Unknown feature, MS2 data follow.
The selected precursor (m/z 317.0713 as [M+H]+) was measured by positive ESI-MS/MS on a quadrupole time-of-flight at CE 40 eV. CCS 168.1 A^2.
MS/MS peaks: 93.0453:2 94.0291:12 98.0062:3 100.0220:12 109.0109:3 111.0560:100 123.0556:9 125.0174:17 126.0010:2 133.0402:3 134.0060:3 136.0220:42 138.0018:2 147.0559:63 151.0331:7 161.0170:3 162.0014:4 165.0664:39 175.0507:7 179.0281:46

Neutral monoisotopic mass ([M+H]+): 317.0713 - 1.0073 = 316.0640 Da
Note: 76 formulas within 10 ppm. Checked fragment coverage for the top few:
C11H13FN4O4S -0.4 ppm, 99%
C12H17N2O4PS -2.0 ppm, 98%
C14H12N4O3S +3.2 ppm, 98%
Fragment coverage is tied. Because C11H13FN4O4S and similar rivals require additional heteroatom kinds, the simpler C14H12N4O3S is chosen (+3.2 ppm; RDBE 11).
Annotated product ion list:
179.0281 C8H7N2OS+, loss of C6H6N2O2
165.0664 C8H9N2O2+, loss of C6H4N2OS
147.0559 C8H7N2O+, loss of C6H6N2O2S
125.0174 C5H5N2S+, loss of C9H8N2O3
123.0556 C6H7N2O+, loss of C8H6N2O2S
111.0560 C5H7N2O+, loss of C9H6N2O2S
94.0291 C5H4NO+, loss of C9H9N3O2S
Annotation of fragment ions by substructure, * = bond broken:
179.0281 *CCc1nc(-c2ccsc2)no1
165.0664 *CCC(=O)Nc1ncccc1O
147.0559 *CCC(=O)Nc1ncccc1*
123.0556 *C(=O)Nc1ncccc1*
Verdict: O=C(CCc1nc(-c2ccsc2)no1)Nc1ncccc1O (formula C14H12N4O3S).
